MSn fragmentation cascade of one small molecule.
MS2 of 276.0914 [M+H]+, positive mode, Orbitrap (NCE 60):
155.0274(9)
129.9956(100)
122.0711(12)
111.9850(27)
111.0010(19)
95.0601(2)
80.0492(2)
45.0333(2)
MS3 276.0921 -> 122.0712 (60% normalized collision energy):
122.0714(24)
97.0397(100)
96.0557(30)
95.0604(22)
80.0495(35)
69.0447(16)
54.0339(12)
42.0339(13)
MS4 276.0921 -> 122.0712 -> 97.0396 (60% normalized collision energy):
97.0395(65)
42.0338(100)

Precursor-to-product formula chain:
C12H14N5OS+ -(C6H6N2OS)-> C6H8N3+
FORMULA: C12H13N5OS
SMILES: O=C(c1cscn1)N1CCN(c2ncccn2)CC1
